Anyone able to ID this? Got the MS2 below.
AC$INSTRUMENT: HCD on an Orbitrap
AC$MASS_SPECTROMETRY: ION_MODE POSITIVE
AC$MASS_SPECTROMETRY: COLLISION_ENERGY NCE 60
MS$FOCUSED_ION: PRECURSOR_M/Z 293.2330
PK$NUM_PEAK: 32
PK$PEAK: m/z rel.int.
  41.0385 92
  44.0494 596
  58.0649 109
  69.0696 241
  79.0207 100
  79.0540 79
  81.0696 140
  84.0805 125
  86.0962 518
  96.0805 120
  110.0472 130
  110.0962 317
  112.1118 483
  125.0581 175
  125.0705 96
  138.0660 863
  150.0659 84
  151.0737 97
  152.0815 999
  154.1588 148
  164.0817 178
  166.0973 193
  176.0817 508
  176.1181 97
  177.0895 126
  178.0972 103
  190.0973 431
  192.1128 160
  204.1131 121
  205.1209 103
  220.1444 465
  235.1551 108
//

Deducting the [M+H]+ adduct from the precursor gives 293.2330 - 1.0073 = 292.2257 Da.
Candidate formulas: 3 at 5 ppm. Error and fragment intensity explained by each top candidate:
C16H28N4O -2.0 ppm, 86%
C15H32O5 +2.6 ppm, 0%
C9H25FN10 +3.3 ppm, 35%
In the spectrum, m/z 152.0815 is attributed to C7H10N3O+ from C16H28N4O, which C9H25FN10 cannot reproduce.
Looks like C16H28N4O is the answer: fragments fit, -2.0 ppm, RDBE 5.
Main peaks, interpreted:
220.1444 C12H18N3O+, loss of C4H11N
190.0973 C10H12N3O+, loss of C6H17N
176.0817 C9H10N3O+, loss of C7H19N
152.0815 C7H10N3O+, loss of C9H19N
138.0660 C6H8N3O+, loss of C10H21N
112.1118 C7H14N+, loss of C9H15N3O
110.0962 C7H12N+, loss of C9H17N3O
86.0962 C5H12N+, loss of C11H17N3O
44.0494 C2H6N+, loss of C14H23N3O
The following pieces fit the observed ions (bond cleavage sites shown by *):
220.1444 *CC1CCN(c2ncnc(C)c2OC)CC1
138.0660 *N(*)c1ncnc(C)c1OC
86.0962 *CN(C)C(C)C
Best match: COc1c(C)ncnc1N1CCC(CN(C)C(C)C)CC1 [C16H28N4O]
